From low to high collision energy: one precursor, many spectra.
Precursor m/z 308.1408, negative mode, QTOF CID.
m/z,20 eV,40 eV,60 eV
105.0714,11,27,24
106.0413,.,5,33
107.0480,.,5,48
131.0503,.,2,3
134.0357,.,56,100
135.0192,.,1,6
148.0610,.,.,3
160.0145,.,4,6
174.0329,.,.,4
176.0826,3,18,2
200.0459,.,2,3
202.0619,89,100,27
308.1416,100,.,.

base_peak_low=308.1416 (C18H18N3O2-); base_peak_high=134.0357 (C6H4N3O-)
ADDUCT: [M-H]-
FORMULA: C18H19N3O2
SMILES: Cc1ccccc1CC(=O)Nc1ccc(NC(=O)C2CC2)nc1
